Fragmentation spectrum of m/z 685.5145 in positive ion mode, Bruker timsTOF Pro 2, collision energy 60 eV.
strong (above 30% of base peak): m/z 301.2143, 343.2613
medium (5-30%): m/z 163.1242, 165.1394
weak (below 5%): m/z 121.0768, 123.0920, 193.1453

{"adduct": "[2M+H]+", "formula": "C19H30N6", "smiles": "CC(C)N(C)c1ccc(CN2CCn3c(nnc3C(C)(C)C)C2)cn1"}
